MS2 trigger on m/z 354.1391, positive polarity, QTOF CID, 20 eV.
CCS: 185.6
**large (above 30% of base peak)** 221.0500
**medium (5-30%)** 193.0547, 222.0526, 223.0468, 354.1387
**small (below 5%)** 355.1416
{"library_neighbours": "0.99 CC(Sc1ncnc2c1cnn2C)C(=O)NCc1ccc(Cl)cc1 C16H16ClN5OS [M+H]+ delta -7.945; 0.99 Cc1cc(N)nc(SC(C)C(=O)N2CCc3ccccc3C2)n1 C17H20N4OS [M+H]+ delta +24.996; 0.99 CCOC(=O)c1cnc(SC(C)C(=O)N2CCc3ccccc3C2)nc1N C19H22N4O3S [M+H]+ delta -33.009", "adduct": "[M+H]+", "candidate_formulas": "C9H19F4N5O5 (-1.2 ppm), C13H14F3N9 (-1.7 ppm), C18H25ClNO2P (+1.9 ppm), C18H19N5OS (+2.2 ppm), C20H20ClN3O (+6.6 ppm); 67 CHNOPSFCl formulas within 10 ppm", "formula": "C18H19N5OS", "smiles": "Cc1cc(C)n2c(SCC(=O)N3c4ccccc4CC3C)nnc2n1"}
